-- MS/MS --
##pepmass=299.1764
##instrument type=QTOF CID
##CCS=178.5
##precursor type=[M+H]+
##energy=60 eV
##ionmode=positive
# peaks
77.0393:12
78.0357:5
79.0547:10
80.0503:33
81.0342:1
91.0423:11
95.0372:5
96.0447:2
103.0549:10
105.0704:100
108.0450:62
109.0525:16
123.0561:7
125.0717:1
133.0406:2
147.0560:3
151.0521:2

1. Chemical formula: C18H22N2O2
2. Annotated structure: c1(C)ccc(CC(=O)NCc2ccc(OC(C)C)nc2)cc1
